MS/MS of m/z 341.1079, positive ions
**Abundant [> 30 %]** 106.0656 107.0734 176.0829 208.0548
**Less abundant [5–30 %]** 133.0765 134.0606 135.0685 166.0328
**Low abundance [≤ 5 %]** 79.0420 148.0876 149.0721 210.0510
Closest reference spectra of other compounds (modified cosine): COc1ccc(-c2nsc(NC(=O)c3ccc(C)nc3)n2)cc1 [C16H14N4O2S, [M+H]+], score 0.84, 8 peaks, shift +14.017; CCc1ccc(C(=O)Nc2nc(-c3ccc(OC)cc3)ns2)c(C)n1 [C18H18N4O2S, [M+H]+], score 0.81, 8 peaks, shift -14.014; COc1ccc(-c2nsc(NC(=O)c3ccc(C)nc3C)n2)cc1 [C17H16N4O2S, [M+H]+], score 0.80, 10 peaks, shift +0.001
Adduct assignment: [M+H]+
Possible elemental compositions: C14H15ClF2N6 (-2.5 ppm), C17H16N4O2S (+3.6 ppm), C13H21FO7S (+4.2 ppm), C15H18FN2O4P (+5.3 ppm), C18H17N2O3P (+8.7 ppm); 87 CHNOPSFCl formulas within 10 ppm
Elemental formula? C17H16N4O2S
Output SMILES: CCc1cnccc1C(=O)Nc1nc(-c2ccc(OC)cc2)ns1
Record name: 3-ethyl-N-[3-(4-methoxyphenyl)-1,2,4-thiadiazol-5-yl]pyridine-4-carboxamide
Instrument: Bruker timsTOF Pro 2
CE: 40 eV
Collision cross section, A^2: 188.8
